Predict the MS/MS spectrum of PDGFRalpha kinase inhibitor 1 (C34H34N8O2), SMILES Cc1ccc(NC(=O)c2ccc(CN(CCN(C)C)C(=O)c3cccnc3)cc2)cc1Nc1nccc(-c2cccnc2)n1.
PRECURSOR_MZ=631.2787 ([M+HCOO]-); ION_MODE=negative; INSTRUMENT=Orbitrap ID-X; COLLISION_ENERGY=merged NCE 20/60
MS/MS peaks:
short	259.0977, 275.0927 [C16H11N4O-]
medium	198.0668, 264.1134 [C16H14N3O-], 302.1036 [C17H12N5O-], 393.1587
tall	192.1137 [C10H14N3O-], 585.2712 [C34H33N8O2-]
